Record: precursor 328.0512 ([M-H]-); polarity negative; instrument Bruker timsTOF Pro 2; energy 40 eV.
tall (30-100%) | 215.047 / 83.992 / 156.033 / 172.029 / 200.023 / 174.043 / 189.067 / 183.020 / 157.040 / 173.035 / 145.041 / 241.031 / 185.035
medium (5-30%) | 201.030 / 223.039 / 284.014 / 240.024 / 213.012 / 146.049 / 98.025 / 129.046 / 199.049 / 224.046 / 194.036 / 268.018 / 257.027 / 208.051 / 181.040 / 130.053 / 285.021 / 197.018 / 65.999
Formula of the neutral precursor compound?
C14H11N5O3S
Note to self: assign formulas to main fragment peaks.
185.035 C10H5N2O2-, 183.020 C10H3N2O2-, 173.035 C9H5N2O2-, 129.046 C8H5N2-, 83.992 C3H2NS-
What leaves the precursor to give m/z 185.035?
C4H5N3OS
Detected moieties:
ester; amide; methoxy; benzene ring; thiazole
Best-matching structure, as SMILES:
COC(=O)c1cn(-c2cccc(NC(=O)c3cscn3)c2)nn1
